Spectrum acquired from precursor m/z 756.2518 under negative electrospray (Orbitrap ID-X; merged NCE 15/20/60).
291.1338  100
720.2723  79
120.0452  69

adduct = [M+Cl]-
formula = C41H43N3O7S
fragments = 720.2723 C41H42N3O7S-; 291.1338 C15H19N2O4-; 120.0452 C7H6NO-
class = Azoles / Oxazoles
groups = amide, alcohol, thioether, benzene ring
smiles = O=C(CCCCCCC(=O)Nc1ccc(C2OC(CSc3nc(-c4ccccc4)c(-c4ccccc4)o3)CC(c3ccc(CO)cc3)O2)cc1)NO
name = Tubacin
